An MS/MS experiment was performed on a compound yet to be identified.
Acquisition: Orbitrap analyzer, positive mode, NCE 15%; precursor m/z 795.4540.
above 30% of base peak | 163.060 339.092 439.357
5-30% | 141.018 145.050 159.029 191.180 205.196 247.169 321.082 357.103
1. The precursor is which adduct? [M+H]+
2. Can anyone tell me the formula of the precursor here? C42H67O14+
3. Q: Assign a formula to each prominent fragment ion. 439.357 C30H47O2+; 339.092 C12H19O11+; 321.082 C12H17O10+; 191.180 C14H23+; 163.060 C6H11O5+; 159.029 C6H7O5+; 145.050 C6H9O4+; 141.018 C6H5O4+
4. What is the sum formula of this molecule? C42H66O14
5. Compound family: Prenol lipids / Terpene glycosides
6. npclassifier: Terpenoids / Triterpenoids
7. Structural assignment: OCC1OC(OC2C(O)C(OC3CCC4(C)C(CCC5(C)C4CC=C4C6CC(C)(C)CCC6(C(=O)O)CCC45C)C3(C)C)OC(C(=O)O)C2O)C(O)C(O)C1O
8. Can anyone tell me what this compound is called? Calenduloside G
